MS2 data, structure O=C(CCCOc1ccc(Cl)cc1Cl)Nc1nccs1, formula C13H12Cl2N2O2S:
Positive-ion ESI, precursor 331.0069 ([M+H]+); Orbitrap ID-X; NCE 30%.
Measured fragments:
69.0331 / 8 <C4H5O+>, 101.0164 / 100 <C3H5N2S+>, 126.9958 / 2 <C4H3N2OS+>, 169.0430 / 8 <C7H9N2OS+>, 230.9979 / 2 <C10H9Cl2O2+>, 331.0081 / 2 <C13H13Cl2N2O2S+>
